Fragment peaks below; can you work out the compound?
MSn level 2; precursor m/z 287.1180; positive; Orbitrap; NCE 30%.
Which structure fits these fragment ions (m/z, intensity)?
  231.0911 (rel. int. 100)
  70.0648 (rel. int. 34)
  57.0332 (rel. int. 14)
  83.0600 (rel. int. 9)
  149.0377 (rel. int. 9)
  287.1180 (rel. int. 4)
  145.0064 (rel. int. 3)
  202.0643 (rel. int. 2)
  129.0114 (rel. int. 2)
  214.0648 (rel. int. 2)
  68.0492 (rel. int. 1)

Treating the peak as [M+H]+ leaves a neutral of 287.1180 - 1.0073 = 286.1107 Da.
Accurate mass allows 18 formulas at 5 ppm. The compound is C11H18N4O3S (+2.7 ppm, 5 rings plus double bonds).
Reading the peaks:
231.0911 C8H15N4O2S+, loss of C3H4O
149.0377 C4H9N2O2S+, loss of C7H10N2O
83.0600 C4H7N2+, loss of C7H12N2O3S
70.0648 C4H8N+, loss of C7H11N3O3S; pyrrolinium (proline/pyrrolidine immonium)
57.0332 C3H5O+, loss of C8H14N4O2S
Product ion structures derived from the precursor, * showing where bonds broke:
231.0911 *N1CCC(NS(=O)(=O)c2ccnn2C)C1
149.0377 *N1CCC(NS(*)(=O)=O)C1
83.0600 *c1ccnn1C
70.0648 *C1CCN(*)C1
Verdict: CCC(=O)N1CCC(NS(=O)(=O)c2ccnn2C)C1 (formula C11H18N4O3S).
